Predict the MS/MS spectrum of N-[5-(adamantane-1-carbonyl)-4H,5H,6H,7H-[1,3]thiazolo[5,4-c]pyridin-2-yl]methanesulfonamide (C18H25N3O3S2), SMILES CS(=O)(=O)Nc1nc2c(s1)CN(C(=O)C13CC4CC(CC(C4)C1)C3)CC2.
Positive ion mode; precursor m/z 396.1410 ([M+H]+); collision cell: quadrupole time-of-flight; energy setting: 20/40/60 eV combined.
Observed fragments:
```text
ion 135.1175: 99 "C10H15+"
ion 138.0253: 11 "C6H6N2S+"
ion 139.0331: 21 "C6H7N2S+"
ion 154.0440: 13 "C6H8N3S+"
ion 180.1393: 10 "C11H18NO+"
ion 217.0101: 11 "C7H9N2O2S2+"
ion 317.1554: 23 "C17H23N3OS+"
ion 396.1417: 100 "C18H26N3O3S2+"
```
